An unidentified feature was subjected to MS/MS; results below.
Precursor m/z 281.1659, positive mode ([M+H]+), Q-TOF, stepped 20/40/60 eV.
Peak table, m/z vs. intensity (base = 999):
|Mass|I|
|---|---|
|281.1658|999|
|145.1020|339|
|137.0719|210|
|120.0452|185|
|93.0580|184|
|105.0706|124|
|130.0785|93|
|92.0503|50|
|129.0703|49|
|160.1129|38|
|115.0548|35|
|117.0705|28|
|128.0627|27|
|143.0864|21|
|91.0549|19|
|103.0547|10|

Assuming [M+H]+, subtracting the adduct gives 281.1659 - 1.0073 = 280.1586 Da for the neutral.
The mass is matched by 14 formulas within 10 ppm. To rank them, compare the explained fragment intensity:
C15H21FN2O2 -0.3 ppm, 100%
C18H20N2O +3.8 ppm, 100%
C15H24N2OS -8.2 ppm, 100%
Tie-break: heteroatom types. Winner C18H20N2O (+3.8 ppm, RDBE 10); runner-up C15H21FN2O2 needs more element kinds.
Here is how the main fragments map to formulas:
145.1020 C11H13+, loss of C7H8N2O
137.0719 C7H9N2O+, loss of C11H12
120.0452 C7H6NO+, loss of C11H15N
105.0706 C8H9+, loss of C10H12N2O
93.0580 C6H7N+, loss of C12H14NO
Substructure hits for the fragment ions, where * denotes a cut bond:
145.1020 *C1c2cc(C)ccc2CC1C
137.0719 *NC(=O)Cc1cccnc1
120.0452 *C(=O)Cc1cccnc1
105.0706 *Cc1ccc(C)cc1*
The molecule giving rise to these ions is Cc1ccc2c(c1)C(NC(=O)Cc1cccnc1)C(C)C2 (C18H20N2O).
